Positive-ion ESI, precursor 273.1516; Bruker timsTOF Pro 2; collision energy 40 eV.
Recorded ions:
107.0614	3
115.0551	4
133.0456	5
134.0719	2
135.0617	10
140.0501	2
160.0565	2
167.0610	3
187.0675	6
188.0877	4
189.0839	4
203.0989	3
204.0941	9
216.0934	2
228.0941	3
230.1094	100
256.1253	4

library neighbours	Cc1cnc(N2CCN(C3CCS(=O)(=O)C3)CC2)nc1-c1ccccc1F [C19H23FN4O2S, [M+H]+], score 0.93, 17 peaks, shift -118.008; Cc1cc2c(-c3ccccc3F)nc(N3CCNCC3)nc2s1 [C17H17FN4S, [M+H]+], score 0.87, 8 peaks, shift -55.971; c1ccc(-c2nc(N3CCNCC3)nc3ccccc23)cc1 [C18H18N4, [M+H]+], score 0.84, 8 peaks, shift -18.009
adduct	[M+H]+
formula	C15H17FN4
fragments	256.1253 C15H15FN3+, 230.1094 C13H13FN3+, 204.0941 C11H11FN3+, 189.0839 C11H10FN2+, 187.0675 C11H8FN2+
smiles	Cc1cnc(N2CCNCC2)nc1-c1ccccc1F
name	4-(2-fluorophenyl)-5-methyl-2-(piperazin-1-yl)pyrimidine
